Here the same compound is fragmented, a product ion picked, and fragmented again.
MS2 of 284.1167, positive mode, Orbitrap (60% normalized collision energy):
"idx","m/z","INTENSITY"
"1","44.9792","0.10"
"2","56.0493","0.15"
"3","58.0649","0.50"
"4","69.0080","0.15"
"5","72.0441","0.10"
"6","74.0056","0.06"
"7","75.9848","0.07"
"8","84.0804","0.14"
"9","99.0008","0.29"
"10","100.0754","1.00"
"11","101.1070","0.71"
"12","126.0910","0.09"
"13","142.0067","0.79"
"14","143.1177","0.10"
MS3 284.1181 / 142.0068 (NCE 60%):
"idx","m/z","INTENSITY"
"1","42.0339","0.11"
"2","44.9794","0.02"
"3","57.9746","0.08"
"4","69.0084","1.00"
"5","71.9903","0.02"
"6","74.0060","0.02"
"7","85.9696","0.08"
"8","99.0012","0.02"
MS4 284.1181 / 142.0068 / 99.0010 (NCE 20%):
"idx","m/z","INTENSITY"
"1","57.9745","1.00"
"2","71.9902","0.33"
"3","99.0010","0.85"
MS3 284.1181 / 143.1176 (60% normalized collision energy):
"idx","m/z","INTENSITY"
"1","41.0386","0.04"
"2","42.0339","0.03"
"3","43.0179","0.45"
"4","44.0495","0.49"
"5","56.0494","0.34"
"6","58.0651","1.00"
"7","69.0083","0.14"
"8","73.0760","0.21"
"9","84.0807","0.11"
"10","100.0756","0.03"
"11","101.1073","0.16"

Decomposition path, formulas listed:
C11H18N5O2S+, minus C7H14N2O gives C4H4N3OS+, minus CHNO gives C3H3N2S+
C11H18N5O2S+, minus C4H3N3OS gives C7H15N2O+
ADDUCT	[M+H]+
FORMULA	C11H17N5O2S
SMILES	CC(=O)N1CCCN(C(=O)Nc2nnc(C)s2)CC1
